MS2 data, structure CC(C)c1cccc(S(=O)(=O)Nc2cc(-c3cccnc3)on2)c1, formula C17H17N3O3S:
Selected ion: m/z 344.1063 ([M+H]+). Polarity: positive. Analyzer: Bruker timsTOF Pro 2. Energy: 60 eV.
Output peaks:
30-100% | 121.0402
5-30% | 105.0452 79.0422 [C5H5N+] 161.0587 104.0499
0-5% | 160.0510 [C8H6N3O+] 144.0558 [C8H6N3+] 78.0344 [C5H4N+] 117.0451 [C7H5N2+] 91.0422
